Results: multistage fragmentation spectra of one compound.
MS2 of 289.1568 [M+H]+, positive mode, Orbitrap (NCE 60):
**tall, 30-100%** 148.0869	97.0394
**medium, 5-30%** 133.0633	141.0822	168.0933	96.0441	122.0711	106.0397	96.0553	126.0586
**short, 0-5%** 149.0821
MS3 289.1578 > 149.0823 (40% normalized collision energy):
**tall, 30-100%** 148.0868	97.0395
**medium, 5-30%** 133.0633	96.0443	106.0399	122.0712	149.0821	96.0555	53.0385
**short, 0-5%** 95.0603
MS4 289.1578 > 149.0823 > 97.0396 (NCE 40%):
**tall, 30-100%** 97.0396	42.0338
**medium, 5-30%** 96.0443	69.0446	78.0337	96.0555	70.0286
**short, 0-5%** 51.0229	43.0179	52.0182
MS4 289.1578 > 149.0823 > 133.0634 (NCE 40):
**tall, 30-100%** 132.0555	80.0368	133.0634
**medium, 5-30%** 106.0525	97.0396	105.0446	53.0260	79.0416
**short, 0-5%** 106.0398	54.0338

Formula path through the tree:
C14H18FN6+ -(C7H9FN2)-> C7H9N4+ -(H2N)-> C7H7N3+
Q: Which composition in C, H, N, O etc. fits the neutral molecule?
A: C14H17FN6
Q: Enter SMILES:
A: CCc1ncnc(N2CCN(c3ncccn3)CC2)c1F
